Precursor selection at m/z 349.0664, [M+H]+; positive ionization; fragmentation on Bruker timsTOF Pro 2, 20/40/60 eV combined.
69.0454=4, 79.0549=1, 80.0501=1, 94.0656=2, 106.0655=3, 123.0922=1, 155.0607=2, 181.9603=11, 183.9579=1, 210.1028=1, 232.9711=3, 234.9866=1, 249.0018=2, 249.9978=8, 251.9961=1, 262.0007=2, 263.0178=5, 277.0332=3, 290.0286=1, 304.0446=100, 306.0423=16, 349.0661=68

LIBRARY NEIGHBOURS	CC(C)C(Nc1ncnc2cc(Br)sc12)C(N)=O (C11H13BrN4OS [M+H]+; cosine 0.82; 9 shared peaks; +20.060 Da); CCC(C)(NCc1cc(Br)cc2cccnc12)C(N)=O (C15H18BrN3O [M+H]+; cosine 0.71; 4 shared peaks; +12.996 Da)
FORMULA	C15H17BrN4O
PRECURSOR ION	C15H18BrN4O+
FRAGMENTS	304.0446 C14H15BrN3+; 249.9978 C10H9BrN3+; 69.0454 C3H5N2+
GROUPS	amide, benzene ring, pyrimidine, aryl bromide
SMILES	CC(C)C(Nc1ccnc(-c2ccc(Br)cc2)n1)C(N)=O
